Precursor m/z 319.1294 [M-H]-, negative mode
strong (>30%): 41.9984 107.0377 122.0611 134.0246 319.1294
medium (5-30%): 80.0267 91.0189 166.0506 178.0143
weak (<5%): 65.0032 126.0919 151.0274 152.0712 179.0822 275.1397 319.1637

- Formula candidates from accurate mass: C11H21ClN6O3 (+1.0 ppm), C10H21N6O4P (+1.5 ppm), C16H20N2O5 (-1.7 ppm), C9H17FN8O4 (+3.1 ppm), C17H24N2S2 (-4.4 ppm); 23 CHNOPSFCl formulas within 5 ppm
- Which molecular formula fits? C16H20N2O5
- Which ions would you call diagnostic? 41.9984 = cyanate
- Top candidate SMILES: COc1cc(NC(=O)CN2CCCCCC2=O)ccc1C(=O)O
- Instrument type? Orbitrap ID-X, MSn scans merged into one pseudo-MS2
- Energy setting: merged NCE 20/40/45/60
